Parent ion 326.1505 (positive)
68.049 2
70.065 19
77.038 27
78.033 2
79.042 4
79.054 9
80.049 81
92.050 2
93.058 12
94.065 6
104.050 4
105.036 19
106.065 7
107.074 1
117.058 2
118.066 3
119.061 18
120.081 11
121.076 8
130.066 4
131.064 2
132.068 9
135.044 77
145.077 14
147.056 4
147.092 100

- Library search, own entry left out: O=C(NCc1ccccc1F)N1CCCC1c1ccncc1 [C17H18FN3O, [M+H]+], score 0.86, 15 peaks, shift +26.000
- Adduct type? [M+H]+
- What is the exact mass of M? 325.1426
- Formula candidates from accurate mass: C10H21ClFN7O2 (+0.9 ppm), C18H19N3O3 (+1.8 ppm), C11H24N3O6P (+9.1 ppm); 37 CHNOPSFCl formulas within 10 ppm
- What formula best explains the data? C18H19N3O3
- Top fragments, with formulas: 147.092 C9H11N2+; 145.077 C9H9N2+; 135.044 C8H7O2+; 119.061 C7H7N2+; 93.058 C6H7N+; 80.049 C5H6N+; 77.038 C6H5+; 70.065 C4H8N+
- Are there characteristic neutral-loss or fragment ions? 135.044 = methylenedioxybenzyl or methoxybenzoyl; 77.038 = phenyl; 70.065 = pyrrolinium (proline/pyrrolidine immonium)
- What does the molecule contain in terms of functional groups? urea, benzene ring, pyridine, pyrrolidine
- Annotated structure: O=C(NCc1ccc2c(c1)OCO2)N1CCCC1c1ccncc1
- MS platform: Bruker timsTOF Pro 2
- Collision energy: 60 eV
- Collision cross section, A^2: 178.1
